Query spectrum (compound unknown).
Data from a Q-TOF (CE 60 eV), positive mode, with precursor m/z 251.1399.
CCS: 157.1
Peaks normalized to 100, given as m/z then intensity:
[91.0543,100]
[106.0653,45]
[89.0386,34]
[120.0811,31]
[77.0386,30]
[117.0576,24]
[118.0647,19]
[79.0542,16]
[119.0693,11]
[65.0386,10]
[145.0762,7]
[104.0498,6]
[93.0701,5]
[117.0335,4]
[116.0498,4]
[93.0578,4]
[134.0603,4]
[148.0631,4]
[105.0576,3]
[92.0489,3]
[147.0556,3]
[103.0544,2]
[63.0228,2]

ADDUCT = [M+H]+
NEUTRAL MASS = 250.1317
PRECURSOR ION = C13H19N2O3+
FRAGMENTS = 120.0811 C8H10N+; 106.0653 C7H8N+; 91.0543 C7H7+; 89.0386 C7H5+; 77.0386 C6H5+
DIAGNOSTIC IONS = 77.0386 = phenyl
FORMULA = C13H18N2O3
RDBE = 6
GROUPS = ester, amide, methoxy, aniline nitrogen, benzene ring
SMILES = COC(=O)CNc1cc(C(=O)NCC)ccc1C
